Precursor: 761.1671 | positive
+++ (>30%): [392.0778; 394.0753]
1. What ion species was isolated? [2M+Na]+
2. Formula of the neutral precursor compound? C19H16ClN3O3
3. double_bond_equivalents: 13
4. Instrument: Bruker timsTOF Pro 2
5. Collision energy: 20 eV
6. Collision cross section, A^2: 251.7
